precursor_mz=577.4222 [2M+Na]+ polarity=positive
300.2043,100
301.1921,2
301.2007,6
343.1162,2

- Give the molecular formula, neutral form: C16H27N3O
- Annotate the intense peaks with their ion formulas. 300.2043 C16H27N3NaO+
- Ring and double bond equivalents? 5
- MS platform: Bruker timsTOF Pro 2
- Which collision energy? 20 eV
- CCS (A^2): 240.9
